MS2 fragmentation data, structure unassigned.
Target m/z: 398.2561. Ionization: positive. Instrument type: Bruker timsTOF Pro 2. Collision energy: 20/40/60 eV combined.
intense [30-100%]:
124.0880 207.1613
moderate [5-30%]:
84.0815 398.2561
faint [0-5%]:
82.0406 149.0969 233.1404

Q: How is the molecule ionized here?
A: [M+H]+
Q: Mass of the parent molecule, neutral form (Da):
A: 397.2478
Q: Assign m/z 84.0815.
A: C5H10N+
Q: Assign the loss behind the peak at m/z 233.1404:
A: C10H15NO
Q: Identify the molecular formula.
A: C22H31N5O2
Q: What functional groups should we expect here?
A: methoxy, urea, benzene ring, piperidine
Q: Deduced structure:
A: COc1ccc(C)cc1CCNC(=O)N1CCCCC1c1nnc2n1CCCC2
